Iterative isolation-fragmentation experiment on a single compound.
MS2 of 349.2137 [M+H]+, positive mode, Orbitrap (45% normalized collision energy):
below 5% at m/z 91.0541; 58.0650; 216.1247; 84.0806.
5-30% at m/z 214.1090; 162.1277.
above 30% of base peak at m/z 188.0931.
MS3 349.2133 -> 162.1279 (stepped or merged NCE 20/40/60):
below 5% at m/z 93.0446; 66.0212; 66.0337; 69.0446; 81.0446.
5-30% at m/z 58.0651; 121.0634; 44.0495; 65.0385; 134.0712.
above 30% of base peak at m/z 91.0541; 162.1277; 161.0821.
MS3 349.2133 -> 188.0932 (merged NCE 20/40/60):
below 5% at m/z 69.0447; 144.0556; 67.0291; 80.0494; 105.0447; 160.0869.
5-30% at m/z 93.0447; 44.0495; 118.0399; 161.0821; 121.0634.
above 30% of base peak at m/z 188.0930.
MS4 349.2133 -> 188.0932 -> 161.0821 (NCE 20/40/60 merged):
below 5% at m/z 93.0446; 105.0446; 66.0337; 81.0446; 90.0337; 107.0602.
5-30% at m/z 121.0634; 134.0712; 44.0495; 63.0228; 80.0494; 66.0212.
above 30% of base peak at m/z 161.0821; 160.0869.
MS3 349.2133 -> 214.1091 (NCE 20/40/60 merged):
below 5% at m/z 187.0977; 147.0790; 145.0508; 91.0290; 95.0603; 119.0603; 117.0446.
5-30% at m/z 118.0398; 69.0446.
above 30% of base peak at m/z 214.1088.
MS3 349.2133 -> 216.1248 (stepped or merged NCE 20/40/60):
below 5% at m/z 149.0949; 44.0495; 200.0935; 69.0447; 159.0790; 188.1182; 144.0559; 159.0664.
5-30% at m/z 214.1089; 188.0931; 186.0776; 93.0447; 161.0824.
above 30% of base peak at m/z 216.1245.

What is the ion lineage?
C20H25N6+ -(C9H9N5)-> C11H16N+
C20H25N6+ -(C11H15N)-> C9H10N5+ -(CHN)-> C8H9N4+
C20H25N6+ -(C9H13N)-> C11H12N5+
C20H25N6+ -(C9H11N)-> C11H14N5+
1. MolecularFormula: C20H24N6
2. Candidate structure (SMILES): c1ccc(CCCN2CCN(c3cc(-n4cccn4)ncn3)CC2)cc1
